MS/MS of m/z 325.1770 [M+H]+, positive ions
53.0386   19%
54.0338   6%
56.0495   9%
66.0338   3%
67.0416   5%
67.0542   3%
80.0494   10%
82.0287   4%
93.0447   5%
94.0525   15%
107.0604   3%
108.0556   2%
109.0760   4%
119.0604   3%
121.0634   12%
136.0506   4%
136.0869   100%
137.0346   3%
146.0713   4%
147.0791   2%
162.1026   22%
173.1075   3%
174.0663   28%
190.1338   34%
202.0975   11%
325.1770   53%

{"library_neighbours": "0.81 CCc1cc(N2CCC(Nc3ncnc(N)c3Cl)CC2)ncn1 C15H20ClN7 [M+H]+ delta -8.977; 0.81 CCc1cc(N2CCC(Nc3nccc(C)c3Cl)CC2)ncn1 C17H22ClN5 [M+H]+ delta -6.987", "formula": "C17H20N6O", "name": "3-[1-(6-ethylpyrimidin-4-yl)piperidin-4-yl]-1H,2H,3H-imidazo[4,5-b]pyridin-2-one", "smiles": "CCc1cc(N2CCC(n3c(=O)[nH]c4cccnc43)CC2)ncn1", "instrument": "Orbitrap ID-X, MSn scans merged into one pseudo-MS2", "collision_energy": "stepped or merged NCE 20/40/45/60"}
